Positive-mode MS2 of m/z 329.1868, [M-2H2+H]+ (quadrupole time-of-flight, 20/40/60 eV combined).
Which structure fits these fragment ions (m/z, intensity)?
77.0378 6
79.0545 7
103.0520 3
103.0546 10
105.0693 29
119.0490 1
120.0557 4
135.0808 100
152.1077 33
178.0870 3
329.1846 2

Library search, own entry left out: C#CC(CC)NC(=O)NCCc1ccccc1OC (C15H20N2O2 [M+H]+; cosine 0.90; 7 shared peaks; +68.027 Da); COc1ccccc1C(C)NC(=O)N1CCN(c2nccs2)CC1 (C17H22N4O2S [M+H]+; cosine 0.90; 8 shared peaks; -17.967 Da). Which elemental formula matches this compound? C19H28N2O3. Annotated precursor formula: C19H25N2O3+. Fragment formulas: 152.1077 C9H14NO+, 135.0808 C9H11O+, 120.0557 C8H8O+, 105.0693 C8H9+, 103.0546 C8H7+, 79.0545 C6H7+, 77.0378 C6H5+. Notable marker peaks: 77.0378 = phenyl. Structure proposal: CC1(C)CC(NC(=O)CCc2ccc3c(c2)OCO3)CC(C)(C)N1. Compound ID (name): 3-(1,3-dioxaindan-5-yl)-N-(2,2,6,6-tetramethylpiperidin-4-yl)propanamide.
